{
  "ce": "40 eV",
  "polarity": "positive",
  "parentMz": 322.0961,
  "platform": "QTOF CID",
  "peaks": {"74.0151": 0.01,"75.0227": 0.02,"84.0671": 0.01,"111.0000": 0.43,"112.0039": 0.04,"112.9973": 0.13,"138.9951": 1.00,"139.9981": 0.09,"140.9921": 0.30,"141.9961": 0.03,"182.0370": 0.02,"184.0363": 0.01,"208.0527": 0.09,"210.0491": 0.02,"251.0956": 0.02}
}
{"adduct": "[M+H-NH3]+", "neutral_mass": "338.1146", "fragments": "208.0527 C11H11ClNO+, 138.9951 C7H4ClO+, 111.0000 C6H4Cl+", "formula": "C15H19ClN4O3", "smiles": "CC(C(=O)NC(N)=O)N1CCN(C(=O)c2cccc(Cl)c2)CC1"}
